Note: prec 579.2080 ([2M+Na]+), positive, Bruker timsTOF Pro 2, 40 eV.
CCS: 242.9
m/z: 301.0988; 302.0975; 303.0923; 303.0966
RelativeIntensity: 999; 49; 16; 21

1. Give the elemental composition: C14H18N2O2S
2. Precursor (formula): C28H36N4NaO4S2+
